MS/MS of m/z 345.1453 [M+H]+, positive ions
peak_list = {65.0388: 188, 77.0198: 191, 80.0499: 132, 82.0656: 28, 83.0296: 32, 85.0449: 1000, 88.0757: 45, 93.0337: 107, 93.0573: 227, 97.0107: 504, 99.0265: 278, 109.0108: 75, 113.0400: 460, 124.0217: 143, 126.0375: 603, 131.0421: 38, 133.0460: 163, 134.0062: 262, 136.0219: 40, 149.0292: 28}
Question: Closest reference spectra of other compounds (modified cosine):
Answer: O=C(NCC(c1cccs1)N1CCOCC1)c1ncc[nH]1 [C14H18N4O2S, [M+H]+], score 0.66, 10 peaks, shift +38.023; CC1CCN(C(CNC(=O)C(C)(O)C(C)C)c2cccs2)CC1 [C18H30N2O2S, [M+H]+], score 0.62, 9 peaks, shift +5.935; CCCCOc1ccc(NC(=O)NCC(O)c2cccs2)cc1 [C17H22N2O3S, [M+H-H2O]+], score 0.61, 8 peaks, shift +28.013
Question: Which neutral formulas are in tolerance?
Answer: C16H22F2N2O2S (+3.0 ppm), C13H29ClN2O2S2 (+6.2 ppm), C18H21ClN4O (-6.9 ppm), C23H20O3 (-9.4 ppm); 69 CHNOPSFCl formulas within 10 ppm
Question: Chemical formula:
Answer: C16H22F2N2O2S
Question: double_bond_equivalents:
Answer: 6
Question: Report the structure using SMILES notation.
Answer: CC1(C(F)F)CC1C(=O)NCC(c1cccs1)N1CCOCC1
Question: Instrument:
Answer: Bruker timsTOF Pro 2
Question: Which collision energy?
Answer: 60 eV
Question: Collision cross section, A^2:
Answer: 172.6
